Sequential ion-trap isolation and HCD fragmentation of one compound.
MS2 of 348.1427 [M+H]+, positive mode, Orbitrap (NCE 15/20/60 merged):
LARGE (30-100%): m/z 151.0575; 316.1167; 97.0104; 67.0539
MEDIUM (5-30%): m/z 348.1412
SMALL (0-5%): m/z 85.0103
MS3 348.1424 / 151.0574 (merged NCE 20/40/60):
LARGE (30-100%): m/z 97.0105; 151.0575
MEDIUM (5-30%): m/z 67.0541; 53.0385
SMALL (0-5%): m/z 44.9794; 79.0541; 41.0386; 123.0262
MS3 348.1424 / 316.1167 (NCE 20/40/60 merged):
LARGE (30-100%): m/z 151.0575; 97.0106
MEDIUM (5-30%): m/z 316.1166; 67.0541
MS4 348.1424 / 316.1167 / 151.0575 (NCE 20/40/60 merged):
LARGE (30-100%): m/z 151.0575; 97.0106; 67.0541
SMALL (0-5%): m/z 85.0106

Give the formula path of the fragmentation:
C19H23FNO2S+, minus C10H12FNO2 gives C9H11S+
C19H23FNO2S+, minus CH4O gives C18H19FNOS+, minus C9H8FNO gives C9H11S+
Question: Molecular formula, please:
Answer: C19H22FNO2S
Question: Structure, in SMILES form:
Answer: COC(CNC(=O)C1(c2cccs2)CCCC1)c1cccc(F)c1
